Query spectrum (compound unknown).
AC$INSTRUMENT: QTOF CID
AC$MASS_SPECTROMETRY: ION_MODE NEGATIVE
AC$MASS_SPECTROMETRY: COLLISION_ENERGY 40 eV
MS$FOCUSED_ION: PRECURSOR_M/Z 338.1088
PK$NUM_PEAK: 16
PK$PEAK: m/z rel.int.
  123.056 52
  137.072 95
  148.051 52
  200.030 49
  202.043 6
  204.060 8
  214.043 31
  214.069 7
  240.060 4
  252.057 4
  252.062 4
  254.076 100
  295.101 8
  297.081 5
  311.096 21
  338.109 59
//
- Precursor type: [M-H]-
- Neutral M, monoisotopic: 339.1154
- Proposed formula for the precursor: C17H16N5OS-
- Major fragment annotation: 214.043 C11H8N3S-; 200.030 C10H6N3S-; 148.051 C7H6N3O-; 137.072 C7H9N2O-; 123.056 C6H7N2O-
- Determine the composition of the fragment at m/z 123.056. C6H7N2O-
- Determine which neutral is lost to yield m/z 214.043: C6H8N2O
- Molecular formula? C17H17N5OS
- How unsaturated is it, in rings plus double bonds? 12
- Which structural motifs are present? phenol; aniline nitrogen; thiophene; pyrimidine
- Candidate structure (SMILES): Cc1nc(O)c2c(n1)CN(c1ncnc3sc4c(c13)CCCC4)C2
